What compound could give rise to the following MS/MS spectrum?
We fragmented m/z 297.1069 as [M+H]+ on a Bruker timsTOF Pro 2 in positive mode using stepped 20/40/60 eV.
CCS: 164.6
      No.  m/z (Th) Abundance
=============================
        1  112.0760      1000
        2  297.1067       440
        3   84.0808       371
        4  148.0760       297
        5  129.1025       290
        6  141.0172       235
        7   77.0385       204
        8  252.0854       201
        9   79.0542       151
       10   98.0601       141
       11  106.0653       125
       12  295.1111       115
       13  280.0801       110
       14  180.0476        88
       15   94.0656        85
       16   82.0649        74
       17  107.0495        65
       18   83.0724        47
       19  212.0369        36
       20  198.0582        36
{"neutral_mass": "296.0995", "neutral_losses": "CH3NO (formamide (or NH3 + CO)) to 252.0854", "diagnostic_ions": "84.0808 = tetrahydropyridinium (piperidine type), 77.0385 = phenyl", "formula": "C14H17FN2O2S", "rdbe": "7", "smiles": "NC(=O)C1CCN(C(=O)CSc2cccc(F)c2)CC1"}
